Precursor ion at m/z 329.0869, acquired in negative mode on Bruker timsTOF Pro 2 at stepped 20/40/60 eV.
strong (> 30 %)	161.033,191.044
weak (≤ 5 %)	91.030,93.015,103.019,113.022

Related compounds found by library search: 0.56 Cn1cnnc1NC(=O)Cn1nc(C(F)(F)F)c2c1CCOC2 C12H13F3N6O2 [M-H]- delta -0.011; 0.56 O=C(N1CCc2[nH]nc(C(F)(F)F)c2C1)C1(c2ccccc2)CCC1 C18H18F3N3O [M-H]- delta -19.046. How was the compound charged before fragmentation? [M-H]-. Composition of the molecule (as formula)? C13H13F3N4O3. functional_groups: amide, pyrazole, trifluoromethyl. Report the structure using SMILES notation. CN(C(=O)Cn1nc(C(F)(F)F)c2c1CCOC2)c1ccon1.
